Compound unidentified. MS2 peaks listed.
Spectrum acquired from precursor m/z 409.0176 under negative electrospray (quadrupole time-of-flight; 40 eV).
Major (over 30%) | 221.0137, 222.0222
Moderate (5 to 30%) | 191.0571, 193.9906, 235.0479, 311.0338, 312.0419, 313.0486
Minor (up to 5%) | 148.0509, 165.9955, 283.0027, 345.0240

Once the [M-H]- adduct is accounted for, M = 409.0176 + 1.0073 = 410.0249 Da.
formula_candidates=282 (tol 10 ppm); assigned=C16H12ClFN4O4S; error=-0.7 ppm; rdbe=12
Product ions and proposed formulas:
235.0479 C9H7N4O4-, loss of C7H4ClFS
221.0137 C8H5N4O2S-, loss of C8H6ClFO2
191.0571 C8H7N4O2-, loss of C8H4ClFO2S
Structural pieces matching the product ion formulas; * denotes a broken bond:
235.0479 *c1nc2nc(O)c(CCC(=O)O)nc2c(=O)[nH]1
191.0571 *CCc1nc2c(=O)[nH]c(*)nc2nc1O
Answer: 3-(2-{[(2-chloro-6-fluorophenyl)methyl]sulfanyl}-7-hydroxy-4-oxo-3,4-dihydropteridin-6-yl)propanoic acid; C16H12ClFN4O4S; c1(F)cccc(Cl)c1CSc1nc2nc(O)c(CCC(=O)O)nc2c(=O)[nH]1
